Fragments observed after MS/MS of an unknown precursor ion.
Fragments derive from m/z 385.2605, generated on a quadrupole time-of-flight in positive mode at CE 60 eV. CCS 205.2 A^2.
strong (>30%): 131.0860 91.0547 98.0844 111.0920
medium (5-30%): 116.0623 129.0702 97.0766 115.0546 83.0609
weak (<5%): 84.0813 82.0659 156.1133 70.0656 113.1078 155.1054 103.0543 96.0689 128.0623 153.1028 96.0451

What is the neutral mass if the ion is [M+H]+? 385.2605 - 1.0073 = 384.2532 Da.
Filtering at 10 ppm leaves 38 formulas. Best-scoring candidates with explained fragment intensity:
C22H32N4O2 +1.8 ppm, 98%
C15H29FN10O +5.8 ppm, 98%
C27H32N2 -8.7 ppm, 96%
C18H28N10 +8.8 ppm, 96%
Parsimony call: C22H32N4O2 (+1.8 ppm, RDBE 9) beats C15H29FN10O, which covers the fragments equally but needs more heteroatom kinds.
Fragment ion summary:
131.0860 C10H11+, loss of C12H22N4O2
129.0702 C10H9+, loss of C12H24N4O2
116.0623 C9H8+, loss of C13H25N4O2
115.0546 C9H7+, loss of C13H26N4O2
111.0920 C6H11N2+, loss of C16H22N2O2
98.0844 C5H10N2+, loss of C17H23N2O2
97.0766 C5H9N2+, loss of C17H24N2O2
91.0547 C7H7+, loss of C15H26N4O2; benzyl/tropylium
83.0609 C4H7N2+, loss of C18H26N2O2
Each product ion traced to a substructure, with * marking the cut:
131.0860 *C1CCCc2ccccc21
129.0702 *C1CCCc2ccccc21
116.0623 *CCCc1ccccc1*
115.0546 *CCCc1ccccc1*
Result: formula C22H32N4O2, SMILES O=C(CN1CCN(CC(=O)N2CCCC2)CC1)NC1CCCc2ccccc21
